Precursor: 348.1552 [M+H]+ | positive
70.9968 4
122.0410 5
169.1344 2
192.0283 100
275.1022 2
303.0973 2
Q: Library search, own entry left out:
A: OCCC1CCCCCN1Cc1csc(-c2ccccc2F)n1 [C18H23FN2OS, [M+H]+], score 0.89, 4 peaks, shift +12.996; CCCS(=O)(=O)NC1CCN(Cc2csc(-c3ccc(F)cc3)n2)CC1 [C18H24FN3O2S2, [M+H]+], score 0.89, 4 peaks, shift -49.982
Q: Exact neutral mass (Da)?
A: 347.1468
Q: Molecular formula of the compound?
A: C18H22FN3OS
Q: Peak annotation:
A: 192.0283 C10H7FNS+
Q: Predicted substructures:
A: amide; tertiary amine; benzene ring; piperidine; thiazole; aryl fluoride
Q: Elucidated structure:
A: CCNC(=O)C1CCCN(Cc2csc(-c3ccccc3F)n2)C1
Q: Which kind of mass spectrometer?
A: Bruker timsTOF Pro 2
Q: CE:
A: 40 eV
Q: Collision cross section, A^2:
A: 181.9
